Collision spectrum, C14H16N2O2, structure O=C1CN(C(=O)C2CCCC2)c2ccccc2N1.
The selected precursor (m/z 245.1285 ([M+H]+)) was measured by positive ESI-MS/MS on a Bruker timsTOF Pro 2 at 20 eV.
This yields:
abundant [over 30%] at m/z 121.0766,217.1342,245.1290.
less abundant [5 to 30%] at m/z 69.0705,97.0653,149.0716,199.1240.
CCS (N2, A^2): 154.7
